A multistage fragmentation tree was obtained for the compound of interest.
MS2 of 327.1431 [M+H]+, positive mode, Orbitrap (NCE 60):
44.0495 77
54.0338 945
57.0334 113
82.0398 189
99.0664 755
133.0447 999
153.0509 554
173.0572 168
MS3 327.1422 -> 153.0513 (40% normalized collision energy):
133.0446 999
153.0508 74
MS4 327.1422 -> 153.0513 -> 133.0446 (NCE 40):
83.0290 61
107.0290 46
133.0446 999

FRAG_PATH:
C15H18F3N4O+ -(C6H11FN4O)-> C9H7F2+ -(FH)-> C9H6F+
Candidate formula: C15H17F3N4O. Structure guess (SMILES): CCC(=O)NCc1cn(C(C)c2ccc(C(F)(F)F)cc2)nn1.
